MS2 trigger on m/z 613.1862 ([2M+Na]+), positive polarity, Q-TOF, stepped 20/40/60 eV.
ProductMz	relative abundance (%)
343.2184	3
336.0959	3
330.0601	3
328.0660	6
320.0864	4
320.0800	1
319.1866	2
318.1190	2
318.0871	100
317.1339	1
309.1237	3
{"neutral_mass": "295.0975", "formula": "C15H18ClNO3"}
